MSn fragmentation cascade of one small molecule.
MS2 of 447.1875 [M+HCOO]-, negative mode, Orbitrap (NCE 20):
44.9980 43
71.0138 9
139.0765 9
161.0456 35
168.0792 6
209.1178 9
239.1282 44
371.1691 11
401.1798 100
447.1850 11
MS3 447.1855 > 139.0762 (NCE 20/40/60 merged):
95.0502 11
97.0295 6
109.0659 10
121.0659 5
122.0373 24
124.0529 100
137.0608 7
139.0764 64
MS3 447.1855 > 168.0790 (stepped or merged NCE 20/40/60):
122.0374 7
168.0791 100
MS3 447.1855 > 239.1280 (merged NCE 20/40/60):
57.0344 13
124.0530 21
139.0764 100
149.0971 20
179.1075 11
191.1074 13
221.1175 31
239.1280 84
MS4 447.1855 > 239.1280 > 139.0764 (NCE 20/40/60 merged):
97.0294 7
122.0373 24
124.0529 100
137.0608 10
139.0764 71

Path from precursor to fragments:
C20H31O11- -(C12H20O9)-> C8H11O2-
C20H31O11- -(C11H19O8)-> C9H12O3-
C20H31O11- -(C7H12O7)-> C13H19O4- -(C5H8O2)-> C8H11O2-
Question: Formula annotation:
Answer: C19H30O9
Question: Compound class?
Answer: Fatty Acyls / Fatty acyl glycosides
Question: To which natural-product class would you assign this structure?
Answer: Terpenoids; Apocarotenoids; Megastigmanes
Question: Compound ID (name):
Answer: Spionoside B
Question: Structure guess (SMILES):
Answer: CC(C=CC1(O)C2(C)COC1(C)CC(=O)C2)OC1OC(CO)C(O)C(O)C1O
Question: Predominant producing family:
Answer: Capparaceae
